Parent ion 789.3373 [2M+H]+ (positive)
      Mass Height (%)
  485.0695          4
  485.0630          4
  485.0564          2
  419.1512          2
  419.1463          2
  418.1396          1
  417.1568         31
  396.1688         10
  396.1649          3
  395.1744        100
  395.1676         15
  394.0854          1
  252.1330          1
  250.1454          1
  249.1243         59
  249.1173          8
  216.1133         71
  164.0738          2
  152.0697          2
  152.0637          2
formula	C21H22N4O4
rdbe	13
smiles	CCN(CC(=O)Nc1cccc(C#N)c1)CC(=O)Nc1ccc2c(c1)OCCO2
instrument	Bruker timsTOF Pro 2
collision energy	40 eV
ccs	271.9
